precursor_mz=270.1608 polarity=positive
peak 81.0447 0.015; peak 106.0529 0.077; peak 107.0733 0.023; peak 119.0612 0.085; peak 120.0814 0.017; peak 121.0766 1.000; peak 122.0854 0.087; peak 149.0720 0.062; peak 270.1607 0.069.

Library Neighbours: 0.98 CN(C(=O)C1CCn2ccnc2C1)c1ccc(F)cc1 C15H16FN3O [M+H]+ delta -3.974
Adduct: [M+H]+
Candidate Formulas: C16H19N3O (+2.6 ppm), C14H24NO2P (-3.5 ppm), C10H21F2N3O3 (-5.8 ppm); 12 CHNOPSFCl formulas within 10 ppm
Formula: C16H19N3O
Fragments: 122.0854 C7H10N2+; 121.0766 C7H9N2+; 119.0612 C7H7N2+
Rdbe: 9
Groups: amide, benzene ring, imidazole
Smiles: Cc1ccc(N(C)C(=O)C2CCn3ccnc3C2)cc1
Name: N-methyl-N-(4-methylphenyl)-5H,6H,7H,8H-imidazo[1,2-a]pyridine-7-carboxamide
Instrument: Bruker timsTOF Pro 2
Collision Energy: 40 eV
Ccs: 164.7
